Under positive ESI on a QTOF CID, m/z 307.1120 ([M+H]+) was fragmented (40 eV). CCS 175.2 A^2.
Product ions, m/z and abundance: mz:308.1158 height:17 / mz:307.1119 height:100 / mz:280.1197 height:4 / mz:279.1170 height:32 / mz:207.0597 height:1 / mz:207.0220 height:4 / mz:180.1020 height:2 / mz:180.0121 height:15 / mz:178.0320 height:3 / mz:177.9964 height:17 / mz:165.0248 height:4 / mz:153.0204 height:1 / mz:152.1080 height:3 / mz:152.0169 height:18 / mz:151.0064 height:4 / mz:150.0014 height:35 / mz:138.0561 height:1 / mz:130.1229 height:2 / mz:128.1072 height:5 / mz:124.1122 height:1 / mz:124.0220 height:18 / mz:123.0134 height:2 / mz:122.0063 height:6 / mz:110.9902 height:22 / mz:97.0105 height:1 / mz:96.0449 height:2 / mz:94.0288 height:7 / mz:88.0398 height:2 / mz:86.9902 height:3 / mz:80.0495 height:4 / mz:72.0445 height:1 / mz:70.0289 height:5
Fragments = 279.1170 C14H19N2O2S+; 180.0121 C8H6NO2S+; 177.9964 C8H4NO2S+; 152.0169 C7H6NOS+; 150.0014 C7H4NOS+; 124.0220 C6H6NS+; 122.0063 C6H4NS+; 94.0288 C5H4NO+
Formula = C15H18N2O3S
Groups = amide; morpholine; furan; thiazole
Smiles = CCCC1CN(C(=O)c2cnc(-c3ccco3)s2)CCO1
